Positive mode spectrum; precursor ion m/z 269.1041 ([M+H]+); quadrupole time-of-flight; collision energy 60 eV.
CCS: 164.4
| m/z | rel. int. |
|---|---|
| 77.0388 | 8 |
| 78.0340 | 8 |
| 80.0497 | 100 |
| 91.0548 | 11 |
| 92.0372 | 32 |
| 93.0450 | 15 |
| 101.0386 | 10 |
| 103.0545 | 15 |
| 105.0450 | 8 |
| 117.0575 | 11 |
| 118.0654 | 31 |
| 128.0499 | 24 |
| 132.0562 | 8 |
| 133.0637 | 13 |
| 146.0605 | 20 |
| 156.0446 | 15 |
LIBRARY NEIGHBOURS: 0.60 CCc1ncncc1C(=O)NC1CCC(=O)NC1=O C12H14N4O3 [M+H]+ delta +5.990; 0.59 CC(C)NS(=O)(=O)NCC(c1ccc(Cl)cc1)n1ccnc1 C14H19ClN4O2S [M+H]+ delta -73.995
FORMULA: C14H12N4O2
SMILES: Cc1nnc2ccc(C(=O)Nc3ccccc3O)cn12
